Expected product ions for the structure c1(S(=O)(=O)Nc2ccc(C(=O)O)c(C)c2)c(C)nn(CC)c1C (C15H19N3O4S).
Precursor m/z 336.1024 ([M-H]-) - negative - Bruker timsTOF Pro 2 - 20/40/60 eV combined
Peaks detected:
[95.0618,8], [105.0589,8], [123.0929,6], [158.0154,16], [186.0472,6], [264.0819,11], [292.1131,38], [336.1027,100]
Ion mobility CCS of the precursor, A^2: 178.5
